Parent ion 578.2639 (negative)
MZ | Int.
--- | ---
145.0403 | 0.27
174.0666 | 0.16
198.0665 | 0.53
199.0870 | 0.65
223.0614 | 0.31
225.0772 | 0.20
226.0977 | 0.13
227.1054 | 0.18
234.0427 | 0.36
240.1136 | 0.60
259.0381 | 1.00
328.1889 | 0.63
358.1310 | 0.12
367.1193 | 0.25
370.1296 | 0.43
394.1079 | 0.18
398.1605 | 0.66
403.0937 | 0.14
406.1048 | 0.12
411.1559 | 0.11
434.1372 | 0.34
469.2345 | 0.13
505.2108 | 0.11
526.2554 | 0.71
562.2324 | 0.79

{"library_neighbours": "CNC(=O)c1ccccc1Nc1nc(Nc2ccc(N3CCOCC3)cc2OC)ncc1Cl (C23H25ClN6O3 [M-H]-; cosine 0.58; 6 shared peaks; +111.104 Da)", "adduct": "[M-H]-", "candidate_formulas": "C30H38ClN7O3 (-2.2 ppm), C33H39F2N3O2S (-3.3 ppm), C27H47Cl2F4NOS (+3.5 ppm), C23H47Cl2N3O9 (+3.9 ppm), C22H45NO16 (-4.6 ppm); 186 CHNOPSFCl formulas within 5 ppm", "formula": "C30H38ClN7O3", "fragments": "562.2324 C29H33ClN7O3-; 526.2554 C29H32N7O3-; 398.1605 C23H20N5O2-; 240.1136 C14H14N3O-; 198.0665 C11H8N3O-", "class": "Benzene and substituted derivatives", "groups": "amide; alcohol; methoxy; tertiary amine; aniline nitrogen; benzene ring; piperazine", "smiles": "CNC(=O)c1ccccc1Nc1nc(Nc2ccc3c(c2OC)CCCC(N2CCN(CCO)CC2)C3)ncc1Cl", "instrument": "Orbitrap ID-X", "collision_energy": "60% (normalized)"}
